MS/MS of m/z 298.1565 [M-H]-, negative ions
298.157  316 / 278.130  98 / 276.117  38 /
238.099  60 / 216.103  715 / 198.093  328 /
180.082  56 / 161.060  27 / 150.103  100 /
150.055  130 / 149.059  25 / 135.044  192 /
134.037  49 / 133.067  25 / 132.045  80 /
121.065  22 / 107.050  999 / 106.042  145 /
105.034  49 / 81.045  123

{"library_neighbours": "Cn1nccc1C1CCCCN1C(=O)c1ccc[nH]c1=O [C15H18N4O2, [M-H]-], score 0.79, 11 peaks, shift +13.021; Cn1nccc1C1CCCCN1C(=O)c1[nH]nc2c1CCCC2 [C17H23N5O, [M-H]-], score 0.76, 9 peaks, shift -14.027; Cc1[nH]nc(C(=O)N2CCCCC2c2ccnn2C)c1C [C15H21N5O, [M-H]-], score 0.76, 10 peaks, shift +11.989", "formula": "C17H21N3O2", "smiles": "Cc1ccc(O)c(C(=O)N2CCCCC2c2ccnn2C)c1", "name": "4-methyl-2-[2-(1-methyl-1H-pyrazol-5-yl)piperidine-1-carbonyl]phenol", "instrument": "Bruker timsTOF Pro 2", "collision_energy": "40 eV", "ccs": "171.6"}
